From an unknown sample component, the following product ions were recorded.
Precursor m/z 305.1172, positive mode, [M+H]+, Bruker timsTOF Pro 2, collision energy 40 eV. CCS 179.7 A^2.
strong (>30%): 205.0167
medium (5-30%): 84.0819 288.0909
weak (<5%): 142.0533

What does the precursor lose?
H3N (ammonia) to 288.0909
Candidate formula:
C15H17ClN4O
Enter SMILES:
NCC1CCCN1C(=O)c1ccn(-c2cccc(Cl)c2)n1
